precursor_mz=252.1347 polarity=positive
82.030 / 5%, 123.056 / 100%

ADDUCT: [M+H]+
FORMULA: C12H17N3O3
PRECURSOR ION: C12H18N3O3+
FRAGMENTS: 123.056 C6H7N2O+, 82.030 C4H4NO+
SMILES: Cc1c(C(=O)N2CCC(C)(C(=O)O)C2)cnn1C
INSTRUMENT: Bruker timsTOF Pro 2
COLLISION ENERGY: 60 eV
CCS: 155.9
